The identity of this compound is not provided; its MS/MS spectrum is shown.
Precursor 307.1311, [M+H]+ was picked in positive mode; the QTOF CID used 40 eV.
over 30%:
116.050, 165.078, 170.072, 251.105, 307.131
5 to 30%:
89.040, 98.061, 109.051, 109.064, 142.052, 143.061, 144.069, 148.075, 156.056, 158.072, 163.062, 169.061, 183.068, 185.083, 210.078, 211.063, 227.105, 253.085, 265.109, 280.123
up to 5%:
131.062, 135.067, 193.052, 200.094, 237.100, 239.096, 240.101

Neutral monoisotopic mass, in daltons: 306.1229
Ion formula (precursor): C16H15N6O+
Major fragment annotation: 251.105 C13H11N6+; 165.078 C7H9N4O+; 163.062 C7H7N4O+; 144.069 C9H8N2+; 143.061 C9H7N2+
Assign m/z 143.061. C9H7N2+
From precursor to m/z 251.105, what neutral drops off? C3H4O
Provide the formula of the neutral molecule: C16H14N6O
From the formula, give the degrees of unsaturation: 13
Q: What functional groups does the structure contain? benzene ring; pyrazole; pyrimidine
Proposed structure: Cc1nc2ncnn2c(Oc2ccc(-n3cccn3)cc2)c1C
